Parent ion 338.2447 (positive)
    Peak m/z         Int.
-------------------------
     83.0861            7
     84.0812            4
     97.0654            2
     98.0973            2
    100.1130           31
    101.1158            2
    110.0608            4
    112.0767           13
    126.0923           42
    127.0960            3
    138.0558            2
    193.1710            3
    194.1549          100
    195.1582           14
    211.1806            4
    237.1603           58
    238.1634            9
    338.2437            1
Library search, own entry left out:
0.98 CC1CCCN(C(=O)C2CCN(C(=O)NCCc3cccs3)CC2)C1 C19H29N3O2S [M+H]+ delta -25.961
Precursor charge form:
[M+H]+
Formula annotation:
C18H31N3O3
Which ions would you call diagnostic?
84.0812 = tetrahydropyridinium (piperidine type)
Determine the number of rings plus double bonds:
5
Detected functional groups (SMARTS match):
amide; urea; piperidine
Structure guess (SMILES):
CC1CCN(C(=O)C2CCN(C(=O)NCC3CCCO3)CC2)CC1
Q: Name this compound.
4-(4-methylpiperidine-1-carbonyl)-N-[(oxolan-2-yl)methyl]piperidine-1-carboxamide
Instrument:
Bruker timsTOF Pro 2
Energy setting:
40 eV
CCS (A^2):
182.7
